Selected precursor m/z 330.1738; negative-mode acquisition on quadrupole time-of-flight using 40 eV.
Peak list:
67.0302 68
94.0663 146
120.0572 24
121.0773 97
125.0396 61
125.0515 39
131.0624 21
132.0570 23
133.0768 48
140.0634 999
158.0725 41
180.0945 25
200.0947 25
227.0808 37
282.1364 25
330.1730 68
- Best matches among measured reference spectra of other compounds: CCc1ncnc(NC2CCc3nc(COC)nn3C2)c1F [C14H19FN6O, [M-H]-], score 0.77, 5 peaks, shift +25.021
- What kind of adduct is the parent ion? [M-H]-
- Neutral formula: C17H22FN5O
- Annotate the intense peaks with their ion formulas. 140.0634 C6H7FN3-; 121.0773 C7H9N2-; 67.0302 C3H3N2-
- Total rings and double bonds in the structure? 9
- What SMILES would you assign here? CCc1ncnc(NC2CCOC2c2ccnn2CC2CC2)c1F
